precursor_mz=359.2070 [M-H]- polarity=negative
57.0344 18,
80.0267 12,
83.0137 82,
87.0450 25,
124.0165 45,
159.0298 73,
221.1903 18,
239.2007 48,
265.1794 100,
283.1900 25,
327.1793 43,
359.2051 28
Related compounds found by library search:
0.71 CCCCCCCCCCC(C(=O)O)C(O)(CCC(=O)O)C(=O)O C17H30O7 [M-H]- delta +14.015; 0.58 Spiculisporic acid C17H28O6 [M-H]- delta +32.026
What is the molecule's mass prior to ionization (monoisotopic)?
360.2148
Possible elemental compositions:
C12H25FN10O2 (-0.9 ppm), C18H32O7 (-1.5 ppm), C15H24N10O (+2.3 ppm), C11H29FN6O6 (+2.8 ppm), C15H32N6S2 (+3.6 ppm); 16 CHNOPSFCl formulas within 5 ppm
Best-fit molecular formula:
C18H32O7
Formula, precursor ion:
C18H31O7-
Resolved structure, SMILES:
CCCCCCCCCCC(C(=O)O)C(O)(CCC(=O)OC)C(=O)O
Instrument:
Orbitrap ID-X, MSn scans merged into one pseudo-MS2
Energy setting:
stepped or merged NCE 20/30/40/60
